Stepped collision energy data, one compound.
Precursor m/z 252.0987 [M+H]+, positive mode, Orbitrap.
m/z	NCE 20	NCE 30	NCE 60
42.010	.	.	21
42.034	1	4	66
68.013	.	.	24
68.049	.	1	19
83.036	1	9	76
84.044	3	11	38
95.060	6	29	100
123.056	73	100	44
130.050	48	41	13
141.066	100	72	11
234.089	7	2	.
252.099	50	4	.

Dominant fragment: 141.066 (C6H9N2O2+) at low energy, 95.060 (C5H7N2+) at high energy.
What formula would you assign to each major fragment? 141.066 C6H9N2O2+, 130.050 C5H8NO3+, 123.056 C6H7N2O+, 95.060 C5H7N2+, 84.044 C4H6NO+, 83.036 C4H5NO+, 68.049 C4H6N+, 68.013 C3H2NO+. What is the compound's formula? C11H13N3O4. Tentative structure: c1(COC(=O)C2CNC(=O)C2)n[nH]c(C)cc1=O.
